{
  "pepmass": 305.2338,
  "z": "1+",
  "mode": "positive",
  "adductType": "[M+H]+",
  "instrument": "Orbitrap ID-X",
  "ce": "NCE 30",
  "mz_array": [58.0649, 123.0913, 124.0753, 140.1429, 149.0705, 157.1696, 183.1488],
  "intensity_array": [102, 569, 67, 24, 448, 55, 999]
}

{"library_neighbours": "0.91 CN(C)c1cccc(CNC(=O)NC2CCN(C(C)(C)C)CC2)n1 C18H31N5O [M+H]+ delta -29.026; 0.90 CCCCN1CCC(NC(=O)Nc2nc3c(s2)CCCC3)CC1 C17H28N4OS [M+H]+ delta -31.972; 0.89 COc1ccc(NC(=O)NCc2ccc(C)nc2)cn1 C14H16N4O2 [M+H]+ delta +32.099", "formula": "C17H28N4O", "fragments": "183.1488 C10H19N2O+, 149.0705 C8H9N2O+, 124.0753 C7H10NO+, 123.0913 C7H11N2+, 58.0649 C3H8N+", "smiles": "Cc1cccnc1CNC(=O)NC1CC(C)(C)NC(C)(C)C1"}
